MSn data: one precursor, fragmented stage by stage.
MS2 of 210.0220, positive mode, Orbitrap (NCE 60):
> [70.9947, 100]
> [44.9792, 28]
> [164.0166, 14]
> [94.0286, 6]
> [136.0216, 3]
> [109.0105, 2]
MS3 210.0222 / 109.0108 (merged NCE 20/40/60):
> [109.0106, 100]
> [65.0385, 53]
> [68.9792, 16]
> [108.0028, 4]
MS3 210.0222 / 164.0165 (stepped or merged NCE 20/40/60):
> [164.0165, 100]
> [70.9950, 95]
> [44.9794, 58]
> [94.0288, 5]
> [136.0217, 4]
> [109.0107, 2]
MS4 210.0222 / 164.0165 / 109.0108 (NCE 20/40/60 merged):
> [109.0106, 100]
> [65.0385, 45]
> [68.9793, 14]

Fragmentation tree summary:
C9H8NO3S+, minus CH2O2 gives C8H6NOS+, minus C2HNO gives C6H5S+
- Which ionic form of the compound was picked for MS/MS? [M+H]+
- Molecular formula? C9H7NO3S
- Report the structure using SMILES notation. c1(-c2nc(CC(=O)O)cs2)ccco1
- Known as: [2-(2-furyl)-1,3-thiazol-4-yl]acetic acid
